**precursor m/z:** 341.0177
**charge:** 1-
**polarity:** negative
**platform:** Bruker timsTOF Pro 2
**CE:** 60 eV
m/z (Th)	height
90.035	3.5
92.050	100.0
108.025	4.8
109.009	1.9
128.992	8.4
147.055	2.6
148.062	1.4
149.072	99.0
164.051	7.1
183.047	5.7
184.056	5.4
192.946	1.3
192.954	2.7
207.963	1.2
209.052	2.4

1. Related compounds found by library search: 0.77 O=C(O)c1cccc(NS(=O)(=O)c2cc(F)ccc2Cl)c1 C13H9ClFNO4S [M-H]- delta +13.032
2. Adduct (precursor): [M-H]-
3. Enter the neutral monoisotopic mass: 342.0241
4. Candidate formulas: C14H12ClFN2O3S (+2.5 ppm), C10H10F4N4OS2 (+5.1 ppm), C7H15Cl2F2N4O3P (+6.7 ppm), C10H16FN2O4PS2 (-6.8 ppm); 141 CHNOPSFCl formulas within 10 ppm
5. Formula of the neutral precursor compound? C14H12ClFN2O3S
6. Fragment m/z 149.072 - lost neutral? C6H2ClFO2S
7. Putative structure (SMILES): CNC(=O)c1cccc(NS(=O)(=O)c2ccc(F)c(Cl)c2)c1
